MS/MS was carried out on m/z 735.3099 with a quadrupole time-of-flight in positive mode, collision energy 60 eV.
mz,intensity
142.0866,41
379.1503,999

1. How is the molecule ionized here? [2M+Na]+
2. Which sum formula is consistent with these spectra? C17H20N6O3
3. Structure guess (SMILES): Cc1oc2ncn(C)c(=O)c2c1C(=O)Nc1ncn(C2CCCCC2)n1
